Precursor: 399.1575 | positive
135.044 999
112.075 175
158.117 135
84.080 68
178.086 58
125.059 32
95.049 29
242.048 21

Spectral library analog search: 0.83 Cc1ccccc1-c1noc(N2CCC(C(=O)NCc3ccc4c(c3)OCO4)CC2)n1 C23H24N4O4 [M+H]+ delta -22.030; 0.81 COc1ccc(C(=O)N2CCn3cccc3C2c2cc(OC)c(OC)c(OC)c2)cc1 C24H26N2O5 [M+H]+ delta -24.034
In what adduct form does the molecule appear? [M+H]+
Formula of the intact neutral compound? C18H26N2O6S
Elemental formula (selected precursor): C18H27N2O6S+
What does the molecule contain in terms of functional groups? ester, amide, methoxy, sulfonamide, benzene ring, piperidine
Predicted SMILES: CCOC(=O)C1CCN(S(=O)(=O)CCNC(=O)c2ccc(OC)cc2)CC1
Instrument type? Orbitrap ID-X
Energy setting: 60% (normalized)
